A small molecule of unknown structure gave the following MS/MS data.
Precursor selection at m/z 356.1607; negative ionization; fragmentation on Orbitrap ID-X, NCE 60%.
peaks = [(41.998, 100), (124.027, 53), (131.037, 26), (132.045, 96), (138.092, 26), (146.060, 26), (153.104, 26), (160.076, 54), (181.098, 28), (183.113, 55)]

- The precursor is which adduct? [M-H]-
- Determine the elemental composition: C19H23N3O4
- Please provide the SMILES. CC(=O)N1c2ccccc2C2(O)CC3C(=O)NC(CC(C)C)C(=O)N3C12
- Compound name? Protubonine A
